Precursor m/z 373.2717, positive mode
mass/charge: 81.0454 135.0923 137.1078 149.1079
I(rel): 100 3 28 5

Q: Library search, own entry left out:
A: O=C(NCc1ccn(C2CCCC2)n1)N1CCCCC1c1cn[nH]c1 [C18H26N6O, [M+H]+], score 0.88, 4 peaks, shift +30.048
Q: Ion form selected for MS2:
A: [M+H]+
Q: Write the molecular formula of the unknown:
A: C20H32N6O
Q: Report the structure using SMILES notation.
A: Cc1nn(C)c(C)c1C1C(CNCc2cnn(CC(C)C)c2)CC(=O)N1C
Q: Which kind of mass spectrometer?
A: Bruker timsTOF Pro 2
Q: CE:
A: 60 eV
Q: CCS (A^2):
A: 196.6
